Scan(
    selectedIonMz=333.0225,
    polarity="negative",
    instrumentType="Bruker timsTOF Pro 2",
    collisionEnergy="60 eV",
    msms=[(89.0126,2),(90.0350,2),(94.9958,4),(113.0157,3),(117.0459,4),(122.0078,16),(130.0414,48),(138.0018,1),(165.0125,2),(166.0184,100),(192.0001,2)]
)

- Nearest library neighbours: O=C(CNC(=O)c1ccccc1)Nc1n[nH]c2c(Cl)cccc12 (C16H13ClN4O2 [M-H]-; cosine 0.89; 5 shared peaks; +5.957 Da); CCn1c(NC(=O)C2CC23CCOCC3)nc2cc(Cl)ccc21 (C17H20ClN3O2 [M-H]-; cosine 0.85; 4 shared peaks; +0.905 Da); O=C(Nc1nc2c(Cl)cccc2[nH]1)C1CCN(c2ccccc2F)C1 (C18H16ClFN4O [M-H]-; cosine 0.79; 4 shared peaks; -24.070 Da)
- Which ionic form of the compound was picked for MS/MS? [M-H]-
- Candidate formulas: C14H11ClN4O2S (+2.0 ppm), C13H11N4O3PS (+2.5 ppm), C17H13ClFO2P (-8.4 ppm); 115 CHNOPSFCl formulas within 10 ppm
- MolecularFormula: C14H11ClN4O2S
- MS2 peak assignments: 166.0184 C7H5ClN3-, 130.0414 C7H4N3-, 122.0078 C6H4NS-, 117.0459 C7H5N2-, 94.9958 C5H3S-
- Groups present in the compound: amide; benzene ring; thiophene; pyrazole; aryl chloride
- Assigned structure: N(CC(=O)Nc1n[nH]c2c(Cl)cccc12)C(=O)c1ccsc1
- Name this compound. N-(7-chloro-1H-indazol-3-yl)-2-[(thiophen-3-yl)formamido]acetamide
